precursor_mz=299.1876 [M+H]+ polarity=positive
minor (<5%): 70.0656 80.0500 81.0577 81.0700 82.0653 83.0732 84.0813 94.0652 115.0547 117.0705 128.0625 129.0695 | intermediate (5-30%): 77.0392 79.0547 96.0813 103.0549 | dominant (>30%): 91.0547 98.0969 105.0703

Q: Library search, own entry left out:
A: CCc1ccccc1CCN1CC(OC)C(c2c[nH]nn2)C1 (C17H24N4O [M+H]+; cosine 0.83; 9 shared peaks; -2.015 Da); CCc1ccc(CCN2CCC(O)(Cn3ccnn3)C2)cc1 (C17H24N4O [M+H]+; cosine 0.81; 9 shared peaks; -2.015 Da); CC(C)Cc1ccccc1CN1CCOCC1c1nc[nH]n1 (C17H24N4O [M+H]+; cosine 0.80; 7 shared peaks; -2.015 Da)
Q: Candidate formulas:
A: C14H23FN4O2 (-0.6 ppm), C15H27N2O2P (-2.3 ppm), C16H27ClN2O (-2.9 ppm), C17H22N4O (+3.2 ppm), C13H27FO6 (+3.9 ppm); 16 CHNOPSFCl formulas within 10 ppm
Q: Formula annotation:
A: C17H22N4O
Q: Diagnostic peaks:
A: 91.0547 = benzyl/tropylium, 84.0813 = tetrahydropyridinium (piperidine type), 77.0392 = phenyl
Q: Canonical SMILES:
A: O=C(CCc1ccccc1)N1CCCC(Cn2ccnn2)C1
Q: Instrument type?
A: Bruker timsTOF Pro 2
Q: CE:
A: 60 eV
Q: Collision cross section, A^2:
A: 163.2
